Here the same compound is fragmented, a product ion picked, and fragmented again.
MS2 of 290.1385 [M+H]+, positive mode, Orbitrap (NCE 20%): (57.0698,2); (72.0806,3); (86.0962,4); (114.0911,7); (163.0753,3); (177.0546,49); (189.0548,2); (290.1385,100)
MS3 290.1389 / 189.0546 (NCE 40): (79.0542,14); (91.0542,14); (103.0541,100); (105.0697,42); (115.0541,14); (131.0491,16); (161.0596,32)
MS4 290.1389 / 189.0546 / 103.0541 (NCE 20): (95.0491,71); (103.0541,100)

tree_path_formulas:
C16H20NO4+, minus C5H11NO gives C11H9O3+, minus C3H2O3 gives C8H7+
What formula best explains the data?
C16H19NO4
Tentative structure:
Cc1cc(=O)oc2cc(OCC(=O)NCC(C)C)ccc12
